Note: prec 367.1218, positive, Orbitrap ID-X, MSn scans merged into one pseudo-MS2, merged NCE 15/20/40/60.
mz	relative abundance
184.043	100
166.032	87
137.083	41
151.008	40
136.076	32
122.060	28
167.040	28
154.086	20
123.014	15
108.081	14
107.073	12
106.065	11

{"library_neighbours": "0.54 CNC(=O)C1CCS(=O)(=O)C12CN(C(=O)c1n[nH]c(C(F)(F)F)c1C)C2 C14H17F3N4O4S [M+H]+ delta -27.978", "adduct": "[M+H]+", "formula": "C19H18N4O2S", "class": "Sulfinylbenzimidazoles", "groups": "methoxy; benzene ring; pyridine; imidazole", "smiles": "COc1ccnc(C[S+]([O-])c2nc3ccc(-n4cccc4)cc3[nH]2)c1C"}
